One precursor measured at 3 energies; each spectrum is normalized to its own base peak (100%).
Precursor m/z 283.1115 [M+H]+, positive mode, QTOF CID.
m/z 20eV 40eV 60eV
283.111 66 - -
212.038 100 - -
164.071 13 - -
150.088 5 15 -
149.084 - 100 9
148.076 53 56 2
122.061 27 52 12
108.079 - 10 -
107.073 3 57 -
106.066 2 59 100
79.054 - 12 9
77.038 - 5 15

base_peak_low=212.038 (C9H10NO3S+); base_peak_high=106.066 (C7H8N+)
1. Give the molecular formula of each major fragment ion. 212.038 C9H10NO3S+, 149.084 C9H11NO+, 148.076 C9H10NO+, 107.073 C7H9N+, 106.066 C7H8N+, 79.054 C6H7+, 77.038 C6H5+
2. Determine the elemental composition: C13H18N2O3S
3. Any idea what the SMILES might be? CC(=O)N(C)c1ccc(S(=O)(=O)NC2(C)CC2)cc1
